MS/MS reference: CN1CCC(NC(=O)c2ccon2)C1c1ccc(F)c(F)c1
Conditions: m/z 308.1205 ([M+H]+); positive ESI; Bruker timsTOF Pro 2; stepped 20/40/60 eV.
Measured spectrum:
{"ions": {"308.1213": 100, "196.0937": 54, "182.0780": 19, "127.0371": 16, "135.0446": 15, "133.0453": 11, "153.0495": 11, "96.0087": 10}}
